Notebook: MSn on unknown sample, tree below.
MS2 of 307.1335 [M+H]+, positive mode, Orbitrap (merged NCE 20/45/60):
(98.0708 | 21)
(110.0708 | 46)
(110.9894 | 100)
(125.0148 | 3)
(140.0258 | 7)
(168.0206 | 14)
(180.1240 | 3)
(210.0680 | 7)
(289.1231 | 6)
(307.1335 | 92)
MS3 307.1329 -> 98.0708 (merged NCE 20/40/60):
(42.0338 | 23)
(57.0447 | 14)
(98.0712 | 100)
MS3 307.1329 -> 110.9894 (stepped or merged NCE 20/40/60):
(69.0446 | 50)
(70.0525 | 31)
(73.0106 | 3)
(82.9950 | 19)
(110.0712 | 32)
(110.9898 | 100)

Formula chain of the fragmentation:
C13H19N6OS+ -(C8H16N6)-> C5H3OS+
From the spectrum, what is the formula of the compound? C13H18N6OS
Q: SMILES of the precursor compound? CN(C)c1nc(CNC(=O)c2ccsc2)nc(N(C)C)n1
